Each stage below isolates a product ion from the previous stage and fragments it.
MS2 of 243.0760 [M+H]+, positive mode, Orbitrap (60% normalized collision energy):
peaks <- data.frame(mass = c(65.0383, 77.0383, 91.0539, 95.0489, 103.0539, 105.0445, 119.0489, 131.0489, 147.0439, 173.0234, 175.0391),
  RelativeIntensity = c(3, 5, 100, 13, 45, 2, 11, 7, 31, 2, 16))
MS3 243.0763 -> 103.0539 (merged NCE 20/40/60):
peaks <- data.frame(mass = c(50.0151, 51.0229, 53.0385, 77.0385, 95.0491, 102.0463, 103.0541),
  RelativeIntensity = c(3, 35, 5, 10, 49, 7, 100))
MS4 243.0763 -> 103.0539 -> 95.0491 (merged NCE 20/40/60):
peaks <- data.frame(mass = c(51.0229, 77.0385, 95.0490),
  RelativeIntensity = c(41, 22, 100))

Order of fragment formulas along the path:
C13H11N2O3+ -(C5H4N2O3)-> C8H7+
State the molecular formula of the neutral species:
C13H10N2O3
Structure, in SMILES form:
O=C(O)c1oc2ccccc2c1Cn1cccn1
